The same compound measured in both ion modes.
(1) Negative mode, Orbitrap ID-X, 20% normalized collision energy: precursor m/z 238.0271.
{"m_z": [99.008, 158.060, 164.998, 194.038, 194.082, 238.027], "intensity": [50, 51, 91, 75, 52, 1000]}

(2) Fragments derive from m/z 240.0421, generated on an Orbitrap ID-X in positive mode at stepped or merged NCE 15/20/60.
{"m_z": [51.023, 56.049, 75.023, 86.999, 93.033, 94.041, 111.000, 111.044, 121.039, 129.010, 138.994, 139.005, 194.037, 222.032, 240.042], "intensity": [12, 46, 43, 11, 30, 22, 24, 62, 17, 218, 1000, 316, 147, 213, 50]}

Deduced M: 239.0344 from 238.0271 as [M-H]-, 239.0348 from 240.0421 as [M+H]+.
Formula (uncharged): C11H10ClNO3. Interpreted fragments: from the [M+H]+ precursor, 222.032 C11H9ClNO2+, 194.037 C10H9ClNO+, 138.994 C7H4ClO+, 75.023 C6H3+, 56.049 C3H6N+. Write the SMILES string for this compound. O=C(NC1(C(=O)O)CC1)c1ccccc1Cl.
